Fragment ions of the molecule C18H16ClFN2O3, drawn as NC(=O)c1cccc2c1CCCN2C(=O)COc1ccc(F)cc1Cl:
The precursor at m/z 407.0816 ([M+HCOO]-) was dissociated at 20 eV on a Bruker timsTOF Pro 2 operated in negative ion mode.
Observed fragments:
DOMINANT [above 30% of base peak] at m/z 361.0774 [C18H15ClFN2O3-] 144.9859 [C6H3ClFO-] 184.9809 [C8H3ClFO2-].
INTERMEDIATE [5-30%] at m/z 361.0694 341.0706 175.0872 [C10H11N2O-].
MINOR [below 5%] at m/z 175.0914.
Ion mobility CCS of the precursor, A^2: 189.0
